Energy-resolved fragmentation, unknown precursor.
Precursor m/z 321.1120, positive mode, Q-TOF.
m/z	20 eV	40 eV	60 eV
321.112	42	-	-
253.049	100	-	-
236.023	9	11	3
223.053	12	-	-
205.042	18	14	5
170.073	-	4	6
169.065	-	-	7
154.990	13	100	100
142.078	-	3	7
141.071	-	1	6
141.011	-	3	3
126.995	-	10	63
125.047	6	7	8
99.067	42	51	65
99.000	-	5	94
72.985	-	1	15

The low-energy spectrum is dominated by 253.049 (C10H10ClN4O2+), the high-energy spectrum by 154.990 (C7H4ClO2+).
Q: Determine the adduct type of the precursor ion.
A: [M+H]+
Q: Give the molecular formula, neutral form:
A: C15H17ClN4O2
Q: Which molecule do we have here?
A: 5-chloro-2-(cyclopentyloxy)-N-(4-methyl-4H-1,2,4-triazol-3-yl)benzamide
Q: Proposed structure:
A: Cn1cnnc1NC(=O)c1cc(Cl)ccc1OC1CCCC1
